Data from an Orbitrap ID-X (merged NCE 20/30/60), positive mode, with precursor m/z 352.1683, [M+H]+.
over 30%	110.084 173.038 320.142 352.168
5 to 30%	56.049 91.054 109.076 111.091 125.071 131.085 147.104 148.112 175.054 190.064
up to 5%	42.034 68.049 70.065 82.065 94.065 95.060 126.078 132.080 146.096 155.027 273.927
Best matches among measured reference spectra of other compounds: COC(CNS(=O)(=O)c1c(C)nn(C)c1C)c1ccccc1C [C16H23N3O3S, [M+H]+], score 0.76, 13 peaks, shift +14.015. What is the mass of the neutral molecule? 351.1617. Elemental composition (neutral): C17H25N3O3S. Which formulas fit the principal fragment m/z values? 320.142 C16H22N3O2S+; 173.038 C6H9N2O2S+; 110.084 C6H10N2+. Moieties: methoxy, sulfonamide, benzene ring, pyrazole. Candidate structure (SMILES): CCC(CNS(=O)(=O)c1c(C)nn(C)c1C)(OC)c1ccccc1. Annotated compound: N-(2-methoxy-2-phenylbutyl)-1,3,5-trimethyl-1H-pyrazole-4-sulfonamide.
